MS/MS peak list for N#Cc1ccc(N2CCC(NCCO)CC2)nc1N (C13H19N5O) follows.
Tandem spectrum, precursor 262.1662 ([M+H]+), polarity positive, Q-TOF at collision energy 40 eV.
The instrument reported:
over 30%: 118.040 [C6H4N3+]; 147.067 [C7H7N4+]; 173.083 [C9H9N4+]
5 to 30%: 159.067 [C8H7N4+]; 171.067 [C9H7N4+]; 201.114 [C11H13N4+]
up to 5%: 91.029 [C5H3N2+]; 120.056 [C6H6N3+]; 132.056 [C7H6N3+]; 135.066 [C6H7N4+]; 145.051 [C7H5N4+]; 156.056 [C9H6N3+]; 158.058; 185.083 [C10H9N4+]; 186.089; 199.098 [C11H11N4+]
CCS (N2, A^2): 162.5
